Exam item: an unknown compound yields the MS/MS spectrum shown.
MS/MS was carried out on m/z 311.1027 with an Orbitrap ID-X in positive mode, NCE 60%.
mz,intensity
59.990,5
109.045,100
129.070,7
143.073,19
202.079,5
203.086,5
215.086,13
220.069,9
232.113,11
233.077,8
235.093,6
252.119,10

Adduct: [M+H]+
Formula: C18H15FN2S
Groups: benzene ring, aryl fluoride
Name: 4-(4-fluorophenyl)-3,4,5,6-tetrahydrobenzo[h]quinazoline-2(1H)-thione
Smiles: Fc1ccc(C2NC(=S)NC3=C2CCc2ccccc23)cc1
